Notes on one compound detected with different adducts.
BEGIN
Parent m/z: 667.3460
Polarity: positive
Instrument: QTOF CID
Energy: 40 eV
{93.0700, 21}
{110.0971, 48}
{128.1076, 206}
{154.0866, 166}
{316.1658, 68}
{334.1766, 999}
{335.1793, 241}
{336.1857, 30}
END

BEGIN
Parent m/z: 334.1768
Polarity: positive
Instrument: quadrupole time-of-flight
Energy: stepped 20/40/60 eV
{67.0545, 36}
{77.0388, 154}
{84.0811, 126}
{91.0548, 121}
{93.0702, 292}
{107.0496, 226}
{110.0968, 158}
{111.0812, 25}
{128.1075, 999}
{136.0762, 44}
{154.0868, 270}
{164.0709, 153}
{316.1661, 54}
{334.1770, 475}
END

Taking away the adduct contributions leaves 333.1694 from 667.3460 as [2M+H]+, 333.1695 from 334.1768 as [M+H]+.
Formula	C17H23N3O4
Fragments	from the [M+H]+ precursor, 154.0868 C8H12NO2+, 128.1075 C7H14NO+, 110.0968 C7H12N+, 107.0496 C7H7O+, 93.0702 C7H9+
Smiles	NC(=O)COc1cccc(CNC(=O)N2C3CCC2CC(O)C3)c1
